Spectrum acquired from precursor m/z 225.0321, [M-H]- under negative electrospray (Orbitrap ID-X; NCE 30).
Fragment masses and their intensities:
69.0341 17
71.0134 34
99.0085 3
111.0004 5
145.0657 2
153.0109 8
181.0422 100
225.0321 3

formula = C11H11ClO3
groups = carboxylic acid; alcohol; benzene ring; aryl chloride
smiles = O=C(O)C1CC(O)(c2cccc(Cl)c2)C1
